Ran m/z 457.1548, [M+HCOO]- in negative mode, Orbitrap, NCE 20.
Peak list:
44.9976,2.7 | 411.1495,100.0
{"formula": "C21H24N4O3S", "fragments": "411.1495 C21H23N4O3S-", "smiles": "CCn1cnc(S(=O)(=O)N2CCC(C(=O)Nc3cccc4ccccc34)CC2)c1", "name": "1-[(1-ETHYL-1H-IMIDAZOL-4-YL)SULFONYL]-N-(NAPHTHALEN-1-YL)PIPERIDINE-4-CARBOXAMIDE"}
